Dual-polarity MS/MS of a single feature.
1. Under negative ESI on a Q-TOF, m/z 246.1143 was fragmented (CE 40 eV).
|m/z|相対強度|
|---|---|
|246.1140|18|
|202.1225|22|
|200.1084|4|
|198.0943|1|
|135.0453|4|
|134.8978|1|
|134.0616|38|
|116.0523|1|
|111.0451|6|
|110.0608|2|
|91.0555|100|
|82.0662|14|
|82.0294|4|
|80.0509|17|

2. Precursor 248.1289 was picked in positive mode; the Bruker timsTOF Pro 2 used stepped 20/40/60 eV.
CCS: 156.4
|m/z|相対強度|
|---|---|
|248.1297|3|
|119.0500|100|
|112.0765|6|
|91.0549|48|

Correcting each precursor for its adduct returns 247.1216 from 246.1143 as [M-H]-; 247.1216 from 248.1289 as [M+H]+.
Question: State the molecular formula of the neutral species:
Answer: C14H17NO3
Question: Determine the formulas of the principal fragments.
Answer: from the [M+H]+ precursor, 119.0500 C8H7O+, 112.0765 C6H10NO+, 91.0549 C7H7+
Question: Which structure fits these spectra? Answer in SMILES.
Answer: Cc1ccc(C(=O)NC2CCC(C(=O)O)C2)cc1
